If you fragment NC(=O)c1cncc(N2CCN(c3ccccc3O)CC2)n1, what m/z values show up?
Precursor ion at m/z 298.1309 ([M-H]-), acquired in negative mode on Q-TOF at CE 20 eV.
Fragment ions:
298.132(1.00);160.076(0.04);137.047(0.99);134.062(0.22);94.041(0.05)
CCS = 170.3
